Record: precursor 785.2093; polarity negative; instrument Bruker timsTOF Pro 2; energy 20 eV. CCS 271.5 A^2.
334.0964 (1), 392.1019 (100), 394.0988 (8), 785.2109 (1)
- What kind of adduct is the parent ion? [2M-H]-
- Identify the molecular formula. C18H20ClN3O5
- Total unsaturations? 10
- Which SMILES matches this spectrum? Cc1cc(C(=O)Nc2ccc(OCC(=O)O)c(Cl)c2)n(C2CCOCC2)n1
